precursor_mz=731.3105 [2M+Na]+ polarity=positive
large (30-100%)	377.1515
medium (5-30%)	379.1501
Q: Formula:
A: C17H26N2O4S
Q: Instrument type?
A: Bruker timsTOF Pro 2
Q: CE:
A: 40 eV
Q: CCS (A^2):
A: 263.4
